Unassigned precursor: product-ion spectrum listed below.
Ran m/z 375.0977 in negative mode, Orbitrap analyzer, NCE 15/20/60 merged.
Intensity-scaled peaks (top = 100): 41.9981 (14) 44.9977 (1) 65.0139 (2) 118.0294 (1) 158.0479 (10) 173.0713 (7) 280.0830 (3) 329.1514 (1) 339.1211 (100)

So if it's [M+Cl]-, the molecule itself is 375.0977 - 34.9694 = 340.1283 Da.
The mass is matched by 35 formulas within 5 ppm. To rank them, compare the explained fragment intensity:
C16H16N6O3 -0.3 ppm, 99%
C16H24N2O2S2 +1.1 ppm, 99%
C10H17N10O2P +2.8 ppm, 99%
C13H17FN6O4 -3.6 ppm, 99%
C15H20N2O7 +3.7 ppm, 99%
Fragment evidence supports C16H16N6O3 and C15H20N2O7 equally; accepted formula C16H16N6O3 at -0.3 ppm with RDBE 12.
Fragment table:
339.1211 C16H15N6O3-, loss of hydrogen chloride (ClH)
173.0713 C10H9N2O-, loss of C6H7ClN4O2
158.0479 C7H4N5-, loss of C9H12ClNO3
41.9981 CNO-, loss of C15H16ClN5O2; cyanate
Hit: N-[1-(carbamoylmethyl)-1H-pyrazol-4-yl]-3-(3-methoxyphenyl)-1H-pyrazole-5-carboxamide, C16H16N6O3, COc1cccc(-c2cc(C(=O)Nc3cnn(CC(N)=O)c3)[nH]n2)c1
